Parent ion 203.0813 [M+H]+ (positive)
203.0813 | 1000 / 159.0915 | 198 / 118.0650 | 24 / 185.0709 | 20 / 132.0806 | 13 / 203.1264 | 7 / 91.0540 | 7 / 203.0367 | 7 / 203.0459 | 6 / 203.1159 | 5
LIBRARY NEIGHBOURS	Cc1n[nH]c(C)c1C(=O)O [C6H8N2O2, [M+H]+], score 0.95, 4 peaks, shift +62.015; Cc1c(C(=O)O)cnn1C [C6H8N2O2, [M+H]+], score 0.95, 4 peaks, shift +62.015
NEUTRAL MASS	202.0742
CANDIDATE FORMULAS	C11H10N2O2 (-1.0 ppm), C8H14ClF3 (+2.0 ppm), C6H11ClN6 (+3.2 ppm)
FORMULA	C11H10N2O2
PRECURSOR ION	C11H11N2O2+
GROUPS	carboxylic acid, benzene ring, pyrazole
SMILES	Cn1nc(-c2ccccc2)cc1C(=O)O
NAME	1-methyl-3-phenyl-1H-pyrazole-5-carboxylic acid
INSTRUMENT	Orbitrap ID-X
COLLISION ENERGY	20% (normalized)
